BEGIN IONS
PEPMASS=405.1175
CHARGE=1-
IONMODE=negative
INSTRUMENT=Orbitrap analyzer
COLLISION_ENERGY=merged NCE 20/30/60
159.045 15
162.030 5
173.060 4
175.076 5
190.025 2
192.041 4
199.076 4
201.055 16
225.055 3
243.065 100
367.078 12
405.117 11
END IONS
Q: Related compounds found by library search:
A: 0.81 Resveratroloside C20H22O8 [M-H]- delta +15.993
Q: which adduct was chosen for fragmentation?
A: [M-H]-
Q: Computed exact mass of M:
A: 406.1264
Q: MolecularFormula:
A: C20H22O9
Q: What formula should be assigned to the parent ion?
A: C20H21O9-
Q: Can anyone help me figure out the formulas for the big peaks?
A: 243.065 C14H11O4-, 201.055 C12H9O3-, 159.045 C10H7O2-
Q: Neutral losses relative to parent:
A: C6H10O5 (an anhydrohexose) to 243.065
Q: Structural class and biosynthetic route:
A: Shikimates and Phenylpropanoids > Stilbenoids
Q: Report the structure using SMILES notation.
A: OCC1OC(Oc2cc(O)cc(C=Cc3ccc(O)c(O)c3)c2)C(O)C(O)C1O
Q: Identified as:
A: Astringin
